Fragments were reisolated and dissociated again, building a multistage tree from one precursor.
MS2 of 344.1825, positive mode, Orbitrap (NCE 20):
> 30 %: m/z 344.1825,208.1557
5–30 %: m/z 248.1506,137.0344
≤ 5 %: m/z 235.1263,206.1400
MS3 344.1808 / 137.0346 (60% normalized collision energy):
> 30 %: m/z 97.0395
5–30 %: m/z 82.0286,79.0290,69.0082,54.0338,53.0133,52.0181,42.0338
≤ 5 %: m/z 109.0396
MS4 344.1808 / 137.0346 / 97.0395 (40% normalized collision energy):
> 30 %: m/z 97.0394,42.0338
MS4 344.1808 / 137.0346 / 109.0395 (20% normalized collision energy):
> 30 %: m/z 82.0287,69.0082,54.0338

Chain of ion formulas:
C16H22N7O2+, minus C10H17N5 gives C6H5N2O2+, minus C2O gives C4H5N2O+
C16H22N7O2+, minus C10H17N5 gives C6H5N2O2+, minus CO gives C5H5N2O+
Question: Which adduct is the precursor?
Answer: [M+H]+
Question: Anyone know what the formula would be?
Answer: C16H21N7O2
Question: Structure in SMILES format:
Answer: c1cc(N(C)C)nnc1N1CCN(C(=O)COc2ncccn2)CC1
